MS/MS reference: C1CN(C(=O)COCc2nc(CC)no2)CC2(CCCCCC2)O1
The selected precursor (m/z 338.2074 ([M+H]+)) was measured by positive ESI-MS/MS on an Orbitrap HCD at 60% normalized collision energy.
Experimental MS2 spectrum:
43.029 | 80 / 44.049 | 146 / 55.029 | 249 / 55.054 | 63 / 56.049 | 209 / 67.054 | 999 / 71.060 | 86 / 74.060 | 86 / 79.054 | 49 / 81.070 | 172 / 83.060 | 222 / 86.060 | 74 / 100.039 | 126 / 109.101 | 141 / 114.055 | 70 / 141.066 | 60
